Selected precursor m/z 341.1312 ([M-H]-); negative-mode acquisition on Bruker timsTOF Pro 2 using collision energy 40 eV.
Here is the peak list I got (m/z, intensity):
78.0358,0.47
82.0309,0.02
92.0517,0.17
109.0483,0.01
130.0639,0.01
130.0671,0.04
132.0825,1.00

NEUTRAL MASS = 342.1380
PRECURSOR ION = C19H18FN2O3-
FORMULA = C19H19FN2O3
RDBE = 11
GROUPS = carboxylic acid; lactam; benzene ring; pyridine; aryl fluoride
SMILES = O=C(O)C1CCC(=O)N(CCc2ccc(F)cc2)C1c1ccncc1
